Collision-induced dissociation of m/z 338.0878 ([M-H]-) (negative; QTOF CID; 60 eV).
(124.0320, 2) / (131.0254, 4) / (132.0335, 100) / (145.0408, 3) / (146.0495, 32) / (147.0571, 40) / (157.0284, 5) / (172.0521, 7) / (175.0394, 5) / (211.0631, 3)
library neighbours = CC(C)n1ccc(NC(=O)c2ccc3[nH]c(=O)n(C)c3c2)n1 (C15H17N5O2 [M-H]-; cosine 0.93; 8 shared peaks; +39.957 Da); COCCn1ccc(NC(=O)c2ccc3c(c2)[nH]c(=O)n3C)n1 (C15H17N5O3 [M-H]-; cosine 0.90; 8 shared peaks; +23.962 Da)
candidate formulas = C14H12F3N5O2 (+2.3 ppm), C9H18F4N3O4P (-6.0 ppm), C11H18F5NO3S (+6.8 ppm), C13H20ClF2N3OS (-9.7 ppm); 74 CHNOPSFCl formulas within 10 ppm
formula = C14H12F3N5O2
precursor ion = C14H11F3N5O2-
fragments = 172.0521 C9H6N3O-; 145.0408 C8H5N2O-; 131.0254 C7H3N2O-
name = 1-methyl-2-oxo-N-[1-(2,2,2-trifluoroethyl)-1H-pyrazol-3-yl]-2,3-dihydro-1H-1,3-benzodiazole-5-carboxamide
smiles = Cn1c(=O)[nH]c2cc(C(=O)Nc3ccn(CC(F)(F)F)n3)ccc21
